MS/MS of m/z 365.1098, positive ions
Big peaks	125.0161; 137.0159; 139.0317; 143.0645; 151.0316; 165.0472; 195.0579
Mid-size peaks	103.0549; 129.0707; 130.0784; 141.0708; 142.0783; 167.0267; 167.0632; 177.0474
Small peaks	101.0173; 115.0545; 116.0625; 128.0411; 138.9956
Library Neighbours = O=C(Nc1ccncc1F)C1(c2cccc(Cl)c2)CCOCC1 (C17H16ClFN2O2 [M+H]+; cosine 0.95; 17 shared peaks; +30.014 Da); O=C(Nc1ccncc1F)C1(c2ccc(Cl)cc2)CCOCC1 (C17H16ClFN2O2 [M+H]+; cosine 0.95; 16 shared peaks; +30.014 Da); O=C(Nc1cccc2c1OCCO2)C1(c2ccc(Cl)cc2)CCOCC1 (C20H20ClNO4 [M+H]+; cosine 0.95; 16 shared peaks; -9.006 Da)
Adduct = [M+H]+
Formula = C18H21ClN2O2S
Smiles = CC(C)c1cnc(NC(=O)C2(c3ccc(Cl)cc3)CCOCC2)s1
Instrument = Bruker timsTOF Pro 2
Collision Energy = 40 eV
Ccs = 189.4
